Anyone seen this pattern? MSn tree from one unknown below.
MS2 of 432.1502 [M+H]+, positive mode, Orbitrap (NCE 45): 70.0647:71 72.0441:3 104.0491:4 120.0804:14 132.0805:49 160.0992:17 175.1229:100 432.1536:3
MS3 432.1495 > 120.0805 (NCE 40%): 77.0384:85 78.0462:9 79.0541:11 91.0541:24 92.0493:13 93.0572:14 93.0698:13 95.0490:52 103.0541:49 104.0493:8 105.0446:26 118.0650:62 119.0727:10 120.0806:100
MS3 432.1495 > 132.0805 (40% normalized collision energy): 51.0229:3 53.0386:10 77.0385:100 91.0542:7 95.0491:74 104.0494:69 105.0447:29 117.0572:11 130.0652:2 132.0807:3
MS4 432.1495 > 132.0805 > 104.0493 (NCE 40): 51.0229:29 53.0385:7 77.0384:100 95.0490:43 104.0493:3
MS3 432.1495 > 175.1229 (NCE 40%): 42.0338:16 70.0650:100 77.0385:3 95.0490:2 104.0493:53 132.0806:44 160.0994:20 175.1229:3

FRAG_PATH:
C20H20F6N3O+ -(C12H10F6N2O)-> C8H10N+
C20H20F6N3O+ -(C11H10F6N2O)-> C9H10N+ -(C2H4)-> C7H6N+
C20H20F6N3O+ -(C9H5F6NO)-> C11H15N2+
formula: C20H19F6N3O
smiles: FC(F)(F)c1cc(NC(=O)CN2CCN(c3ccccc3)CC2)cc(C(F)(F)F)c1
